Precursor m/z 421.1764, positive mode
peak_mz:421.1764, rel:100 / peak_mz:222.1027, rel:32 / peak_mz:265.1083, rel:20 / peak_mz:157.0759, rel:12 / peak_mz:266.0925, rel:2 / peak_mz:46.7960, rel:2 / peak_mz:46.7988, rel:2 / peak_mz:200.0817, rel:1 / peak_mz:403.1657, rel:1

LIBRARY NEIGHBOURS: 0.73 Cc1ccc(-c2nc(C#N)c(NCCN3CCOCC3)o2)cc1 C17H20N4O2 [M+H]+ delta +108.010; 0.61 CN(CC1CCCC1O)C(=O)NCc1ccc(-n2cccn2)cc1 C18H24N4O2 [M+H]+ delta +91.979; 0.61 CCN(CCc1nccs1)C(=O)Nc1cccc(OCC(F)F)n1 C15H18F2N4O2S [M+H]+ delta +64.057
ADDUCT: [M+H]+
FORMULA: C25H20N6O
PRECURSOR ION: C25H21N6O+
SMILES: c1(C=NNC(=O)c2nc(-c3ccccc3)n(-c3ccccc3)n2)cn(C)c2ccccc12
INSTRUMENT: Orbitrap ID-X
COLLISION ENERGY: NCE 20%
